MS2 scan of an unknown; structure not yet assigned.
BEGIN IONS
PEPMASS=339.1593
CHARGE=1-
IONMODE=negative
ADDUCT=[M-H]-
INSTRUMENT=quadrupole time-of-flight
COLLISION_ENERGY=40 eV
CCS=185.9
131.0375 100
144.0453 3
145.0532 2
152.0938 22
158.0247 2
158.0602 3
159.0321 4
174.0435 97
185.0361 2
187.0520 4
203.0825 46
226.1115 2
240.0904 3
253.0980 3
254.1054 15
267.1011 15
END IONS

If [M-H]- is correct, the neutral compound is 339.1593 + 1.0073 = 340.1666 Da.
Formula: C17H20N6O2, +5.3 ppm, RDBE 11 (one of 49 candidates at 10 ppm).
Breaking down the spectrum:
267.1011 C13H11N6O-, loss of C4H8O
253.0980 C15H13N2O2-, loss of C2H6N4
203.0825 C11H11N2O2-, loss of C6H8N4
187.0520 C10H7N2O2-, loss of C7H12N4
152.0938 C6H10N5-, loss of C11H9NO2
Which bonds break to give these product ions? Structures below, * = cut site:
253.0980 *COc1ccc2cc(C(=O)N3CCCC(*)C3)[nH]c2c1
203.0825 *N(*)C(=O)c1cc2ccc(OCC)cc2[nH]1
152.0938 *N1CCCC(c2nnn[nH]2)C1
These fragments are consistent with 6-ethoxy-2-[3-(1H-1,2,3,4-tetrazol-5-yl)piperidine-1-carbonyl]-1H-indole, C17H20N6O2 (CCOc1ccc2cc(C(=O)N3CCCC(c4nnn[nH]4)C3)[nH]c2c1).
